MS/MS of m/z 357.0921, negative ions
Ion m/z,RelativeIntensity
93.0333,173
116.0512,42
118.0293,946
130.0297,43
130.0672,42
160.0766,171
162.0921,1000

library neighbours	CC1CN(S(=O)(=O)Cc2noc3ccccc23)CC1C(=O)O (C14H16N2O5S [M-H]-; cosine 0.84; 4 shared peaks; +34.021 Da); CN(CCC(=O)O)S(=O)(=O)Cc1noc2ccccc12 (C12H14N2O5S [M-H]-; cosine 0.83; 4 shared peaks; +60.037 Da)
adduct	[M-H]-
neutral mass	358.0987
formula	C18H18N2O4S
groups	alcohol; aniline nitrogen; sulfonamide; benzene ring
smiles	O=S(=O)(Cc1noc2ccccc12)N1CC(CO)Cc2ccccc21
instrument	Bruker timsTOF Pro 2
collision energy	40 eV
ccs	195.3
